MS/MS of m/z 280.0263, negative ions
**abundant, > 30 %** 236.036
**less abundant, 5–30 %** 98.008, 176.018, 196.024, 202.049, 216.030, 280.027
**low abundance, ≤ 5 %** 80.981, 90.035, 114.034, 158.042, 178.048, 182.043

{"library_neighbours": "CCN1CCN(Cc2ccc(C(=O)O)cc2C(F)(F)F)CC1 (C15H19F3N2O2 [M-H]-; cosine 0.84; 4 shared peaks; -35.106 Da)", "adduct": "[M-H]-", "formula": "C10H10F3NO3S", "groups": "carboxylic acid; amide; thiophene; trifluoromethyl", "smiles": "CC(CC(=O)Nc1cc(C(=O)O)cs1)C(F)(F)F", "instrument": "Bruker timsTOF Pro 2", "collision_energy": "stepped 20/40/60 eV", "ccs": "154.7"}
